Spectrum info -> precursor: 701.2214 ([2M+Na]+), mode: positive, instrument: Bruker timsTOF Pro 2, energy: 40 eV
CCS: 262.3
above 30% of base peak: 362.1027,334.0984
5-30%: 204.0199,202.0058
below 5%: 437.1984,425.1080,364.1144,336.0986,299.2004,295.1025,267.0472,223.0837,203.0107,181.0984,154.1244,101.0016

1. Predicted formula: C17H17N5OS
2. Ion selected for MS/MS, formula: C34H34N10NaO2S2+
3. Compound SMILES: O=C(Cn1nnc(-c2cccs2)n1)NC1CCCc2ccccc21
